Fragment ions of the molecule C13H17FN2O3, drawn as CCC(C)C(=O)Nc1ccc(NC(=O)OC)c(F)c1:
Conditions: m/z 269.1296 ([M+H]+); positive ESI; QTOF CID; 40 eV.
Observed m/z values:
98.041/3,
110.041/7 = C6H5FN+,
111.049/5 = C6H6FN+,
125.051/100 = C6H6FN2+,
133.041/2,
153.047/33 = C7H6FN2O+
CCS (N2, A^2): 163.2
